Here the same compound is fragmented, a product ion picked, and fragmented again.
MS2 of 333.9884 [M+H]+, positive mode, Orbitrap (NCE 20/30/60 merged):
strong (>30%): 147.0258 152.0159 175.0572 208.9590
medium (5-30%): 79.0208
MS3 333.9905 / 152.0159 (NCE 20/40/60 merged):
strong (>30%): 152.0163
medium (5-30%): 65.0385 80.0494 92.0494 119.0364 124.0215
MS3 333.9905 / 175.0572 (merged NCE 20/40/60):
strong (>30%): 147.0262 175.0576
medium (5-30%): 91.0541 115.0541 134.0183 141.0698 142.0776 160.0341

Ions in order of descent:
C15H13BrNOS+, minus C8H7Br gives C7H6NOS+
Formula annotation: C15H12BrNOS
SMILES: O=C1CC(c2ccccc2Br)Sc2ccccc2N1
